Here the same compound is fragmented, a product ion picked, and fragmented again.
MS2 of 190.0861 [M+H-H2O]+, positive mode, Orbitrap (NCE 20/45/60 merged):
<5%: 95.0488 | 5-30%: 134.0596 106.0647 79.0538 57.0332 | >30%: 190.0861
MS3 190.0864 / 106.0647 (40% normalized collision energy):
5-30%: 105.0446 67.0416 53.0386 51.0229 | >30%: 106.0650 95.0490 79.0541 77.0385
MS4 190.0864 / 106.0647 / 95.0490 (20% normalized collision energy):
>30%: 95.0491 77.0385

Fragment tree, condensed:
C11H12NO2+, minus C4H4O2 gives C7H8N+
{"formula": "C11H13NO3", "smiles": "CCC(=O)Nc1c(C)cccc1C(=O)O"}
